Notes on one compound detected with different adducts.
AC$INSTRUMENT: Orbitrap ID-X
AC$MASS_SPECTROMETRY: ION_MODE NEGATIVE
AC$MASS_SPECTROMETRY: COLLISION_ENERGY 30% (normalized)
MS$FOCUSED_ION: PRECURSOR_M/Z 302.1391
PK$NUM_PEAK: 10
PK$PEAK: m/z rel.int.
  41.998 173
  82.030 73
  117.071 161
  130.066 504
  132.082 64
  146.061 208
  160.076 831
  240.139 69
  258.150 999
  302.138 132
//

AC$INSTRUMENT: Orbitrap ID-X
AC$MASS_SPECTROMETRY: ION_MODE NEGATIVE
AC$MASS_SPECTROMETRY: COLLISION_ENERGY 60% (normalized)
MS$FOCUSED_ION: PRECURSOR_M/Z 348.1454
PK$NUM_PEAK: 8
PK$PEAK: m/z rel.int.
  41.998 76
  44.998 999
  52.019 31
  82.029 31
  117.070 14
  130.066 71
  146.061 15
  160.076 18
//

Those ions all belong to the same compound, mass 303.1464 from 302.1391 as [M-H]-; 303.1472 from 348.1454 as [M+HCOO]-.
{"formula": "C17H21NO4", "fragments": "from the [M-H]- precursor, 258.150 C16H20NO2-; 160.076 C10H10NO-; 146.061 C9H8NO-; 130.066 C9H8N-; 41.998 CNO-", "smiles": "O=C1OC(C(=O)NCC2(O)CCCCC2)Cc2ccccc21"}
